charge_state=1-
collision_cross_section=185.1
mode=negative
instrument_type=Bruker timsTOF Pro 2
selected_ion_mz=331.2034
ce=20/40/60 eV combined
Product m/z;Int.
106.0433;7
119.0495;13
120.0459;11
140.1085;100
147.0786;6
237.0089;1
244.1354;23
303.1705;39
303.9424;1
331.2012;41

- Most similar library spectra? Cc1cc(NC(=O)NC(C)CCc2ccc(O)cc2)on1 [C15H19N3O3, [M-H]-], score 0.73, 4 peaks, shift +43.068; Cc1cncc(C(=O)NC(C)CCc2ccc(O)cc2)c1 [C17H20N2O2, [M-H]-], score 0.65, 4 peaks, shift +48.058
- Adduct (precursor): [M-H]-
- Formula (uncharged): C19H28N2O3
- SMILES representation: CCOc1ccccc1C(CC(=O)NC1CCCCC1)NC(C)=O
